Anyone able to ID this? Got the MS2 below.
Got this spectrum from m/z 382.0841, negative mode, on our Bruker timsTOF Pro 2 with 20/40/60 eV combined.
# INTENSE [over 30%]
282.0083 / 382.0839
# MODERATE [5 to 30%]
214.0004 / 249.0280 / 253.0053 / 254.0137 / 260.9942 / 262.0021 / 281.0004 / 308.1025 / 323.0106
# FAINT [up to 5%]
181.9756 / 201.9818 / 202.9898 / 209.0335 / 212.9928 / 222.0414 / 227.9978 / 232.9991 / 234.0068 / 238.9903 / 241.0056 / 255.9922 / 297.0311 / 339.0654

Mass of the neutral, [M-H]- basis: 382.0841 + 1.0073 = 383.0914 Da
Candidates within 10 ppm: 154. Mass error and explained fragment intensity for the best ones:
C15H13N9O2S +0.2 ppm, 98%
C17H16F3N3O2S -0.4 ppm, 100%
C20H18NO5P -2.3 ppm, 96%
C17H16F3N3O2S explains m/z 201.9818 as C7HF3N2S-, a fragment for which C15H13N9O2S has no subformula.
Fragment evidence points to C17H16F3N3O2S; deviation -0.4 ppm, 10 rings plus double bonds.
Peak-by-peak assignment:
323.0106 C14H6F3N2O2S-, loss of C3H9N
282.0083 C12H5F3N2OS-, loss of C5H10NO
281.0004 C12H4F3N2OS-, loss of C5H11NO
262.0021 C12H4F2N2OS-, loss of C5H11FNO
260.9942 C12H3F2N2OS-, loss of C5H12FNO
253.0053 C11H4F3N2S-, loss of C6H11NO2
249.0280 C12H4F3N2O-, loss of C5H11NOS
Matched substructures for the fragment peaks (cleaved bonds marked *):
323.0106 *C(=O)CSc1nc(-c2ccc(C)o2)cc(C(F)(F)F)c1C#N
282.0083 *Sc1nc(-c2ccc(C)o2)cc(C(F)(F)F)c1C#N
281.0004 *Sc1nc(-c2ccc(C)o2)cc(C(F)(F)F)c1C#N
249.0280 *c1nc(-c2ccc(C)o2)cc(C(F)(F)F)c1C#N
Note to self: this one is c1(-c2ccc(C)o2)cc(C(F)(F)F)c(C#N)c(SCC(=O)NCCC)n1, C17H16F3N3O2S.
